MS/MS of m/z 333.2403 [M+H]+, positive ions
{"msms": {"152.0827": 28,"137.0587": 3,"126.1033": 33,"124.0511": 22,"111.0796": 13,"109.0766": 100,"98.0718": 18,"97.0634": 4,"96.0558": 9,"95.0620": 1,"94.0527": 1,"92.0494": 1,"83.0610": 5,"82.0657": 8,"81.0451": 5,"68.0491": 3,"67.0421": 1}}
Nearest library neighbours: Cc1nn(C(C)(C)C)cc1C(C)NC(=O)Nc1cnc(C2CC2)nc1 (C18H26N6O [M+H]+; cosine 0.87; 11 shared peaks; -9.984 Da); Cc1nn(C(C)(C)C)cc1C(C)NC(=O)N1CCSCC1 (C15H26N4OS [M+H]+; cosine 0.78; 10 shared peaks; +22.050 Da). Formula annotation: C17H28N6O. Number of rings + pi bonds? 7. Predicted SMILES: CCc1cc(NC(=O)NC(C)c2cn(C(C)(C)C)nc2C)n(C)n1. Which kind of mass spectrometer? Bruker timsTOF Pro 2. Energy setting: 60 eV. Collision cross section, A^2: 184.6.
